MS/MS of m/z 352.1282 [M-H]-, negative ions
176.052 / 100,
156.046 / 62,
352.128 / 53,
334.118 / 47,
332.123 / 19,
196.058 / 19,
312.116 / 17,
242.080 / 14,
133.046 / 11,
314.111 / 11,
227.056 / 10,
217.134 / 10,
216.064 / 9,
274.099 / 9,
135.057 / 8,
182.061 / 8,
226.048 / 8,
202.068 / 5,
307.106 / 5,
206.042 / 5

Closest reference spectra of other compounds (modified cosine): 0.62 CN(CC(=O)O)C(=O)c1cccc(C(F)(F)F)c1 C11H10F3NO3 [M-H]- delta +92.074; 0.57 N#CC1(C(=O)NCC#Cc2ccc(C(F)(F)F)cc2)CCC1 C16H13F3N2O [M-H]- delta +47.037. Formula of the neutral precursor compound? C17H18F3N3O2. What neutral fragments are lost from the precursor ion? H2O (water) to 334.118, FH (hydrogen fluoride) to 332.123. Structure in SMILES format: O=C(NC1CC(O)C1n1cccn1)c1ccccc1CCC(F)(F)F. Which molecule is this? N-[(1S,2R,3R)-3-hydroxy-2-(1H-pyrazol-1-yl)cyclobutyl]-2-(3,3,3-trifluoropropyl)benzamide. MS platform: Bruker timsTOF Pro 2. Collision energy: stepped 20/40/60 eV. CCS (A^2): 176.2.
